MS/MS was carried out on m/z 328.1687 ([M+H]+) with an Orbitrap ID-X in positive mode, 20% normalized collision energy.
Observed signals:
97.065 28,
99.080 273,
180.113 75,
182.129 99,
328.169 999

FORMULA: C15H25N3O3S
FRAGMENTS: 182.129 C9H16N3O+, 180.113 C9H14N3O+, 99.080 C6H11O+
GROUPS: sulfonamide; pyrazole
SMILES: O=S(=O)(Nc1cnn(CC2CCOCC2)c1)C1CCCCC1
